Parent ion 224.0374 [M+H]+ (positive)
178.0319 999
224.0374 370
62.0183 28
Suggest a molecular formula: C10H9NO3S
What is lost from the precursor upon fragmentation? CH2O2 (formic acid (or H2O + CO)) to 178.0319
Inferred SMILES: Cc1sc(CC(=O)O)nc1-c1ccco1
Instrument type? Orbitrap ID-X
Energy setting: NCE 20%
